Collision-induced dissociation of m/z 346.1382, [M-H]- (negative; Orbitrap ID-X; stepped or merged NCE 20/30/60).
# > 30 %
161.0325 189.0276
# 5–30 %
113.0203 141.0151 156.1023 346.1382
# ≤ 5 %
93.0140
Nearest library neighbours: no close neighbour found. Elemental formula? C15H20F3N3O3. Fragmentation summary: 189.0276 C7H4F3N2O-, 161.0325 C6H4F3N2-, 156.1023 C8H14NO2-. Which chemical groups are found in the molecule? carboxylic acid; amide; piperidine; pyrazole; trifluoromethyl. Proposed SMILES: Cn1nc(C(F)(F)F)cc1CC(=O)N1CCCC(CCC(=O)O)C1.
